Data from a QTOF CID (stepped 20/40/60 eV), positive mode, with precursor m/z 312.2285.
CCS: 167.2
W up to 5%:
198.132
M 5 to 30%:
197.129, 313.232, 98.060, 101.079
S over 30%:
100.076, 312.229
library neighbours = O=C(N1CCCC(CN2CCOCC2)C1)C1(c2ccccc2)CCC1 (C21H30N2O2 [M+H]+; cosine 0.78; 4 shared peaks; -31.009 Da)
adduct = [M+H]+
formula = C16H29N3O3
precursor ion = C16H30N3O3+
fragments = 197.129 C10H17N2O2+; 100.076 C5H10NO+; 98.060 C5H8NO+
name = N-[2-(2,2-dimethylmorpholin-4-yl)ethyl]-N-methyl-2-(6-oxopiperidin-2-yl)acetamide
smiles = CN(CCN1CCOC(C)(C)C1)C(=O)CC1CCCC(=O)N1
